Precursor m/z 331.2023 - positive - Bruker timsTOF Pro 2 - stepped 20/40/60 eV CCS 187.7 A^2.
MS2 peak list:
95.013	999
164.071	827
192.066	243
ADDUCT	[M+H]+
FORMULA	C19H26N2O3
SMILES	O=C(NC1CC1C1CCCCC1)C1CCCN1C(=O)c1ccco1
NAME	N-(2-cyclohexylcyclopropyl)-1-(furan-2-carbonyl)pyrrolidine-2-carboxamide
